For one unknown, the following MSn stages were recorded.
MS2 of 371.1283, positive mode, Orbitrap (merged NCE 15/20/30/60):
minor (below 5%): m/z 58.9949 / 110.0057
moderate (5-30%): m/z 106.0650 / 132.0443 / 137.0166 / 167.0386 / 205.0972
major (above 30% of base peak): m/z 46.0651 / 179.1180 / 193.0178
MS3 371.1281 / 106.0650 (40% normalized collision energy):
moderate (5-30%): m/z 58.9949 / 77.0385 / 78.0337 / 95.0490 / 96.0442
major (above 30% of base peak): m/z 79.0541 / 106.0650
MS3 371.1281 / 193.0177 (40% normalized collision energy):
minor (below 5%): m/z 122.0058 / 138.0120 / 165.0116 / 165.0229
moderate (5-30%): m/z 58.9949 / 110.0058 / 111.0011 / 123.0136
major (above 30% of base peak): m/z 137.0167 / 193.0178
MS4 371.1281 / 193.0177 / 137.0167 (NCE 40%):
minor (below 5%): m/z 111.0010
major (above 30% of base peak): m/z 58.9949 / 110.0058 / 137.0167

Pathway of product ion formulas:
C17H19N6O2S+, minus C10H11N5O2S gives C7H8N+
C17H19N6O2S+, minus C10H14N2O gives C7H5N4OS+, minus CN2O gives C6H5N2S+
Adduct: [M+H]+
Formula: C17H18N6O2S
Smiles: O=C(Cc1ccccc1NC(=O)Nc1cn[nH]c1-c1nccs1)N(C)C
